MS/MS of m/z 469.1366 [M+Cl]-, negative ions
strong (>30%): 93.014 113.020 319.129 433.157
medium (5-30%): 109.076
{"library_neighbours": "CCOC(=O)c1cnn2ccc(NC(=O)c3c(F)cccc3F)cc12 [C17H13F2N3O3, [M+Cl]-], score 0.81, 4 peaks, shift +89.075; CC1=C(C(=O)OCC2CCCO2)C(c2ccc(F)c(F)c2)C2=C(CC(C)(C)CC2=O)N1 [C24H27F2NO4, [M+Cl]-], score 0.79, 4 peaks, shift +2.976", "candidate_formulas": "C21H29ClF2O5 (+0.1 ppm), C15H35N2O6PS2 (-0.5 ppm), C23H20F2N6O (+1.2 ppm), C16H30Cl2F2N4O3 (+2.1 ppm), C17H31ClN6OS2 (-4.0 ppm); 98 CHNOPSFCl formulas within 5 ppm", "formula": "C23H20F2N6O", "precursor_ion": "C23H20ClF2N6O-", "smiles": "Cc1nn(-c2ccc(Nc3ccc(NC(=O)c4c(F)cccc4F)cc3)nn2)c(C)c1C", "instrument": "Orbitrap ID-X", "collision_energy": "NCE 15/20/60 merged"}
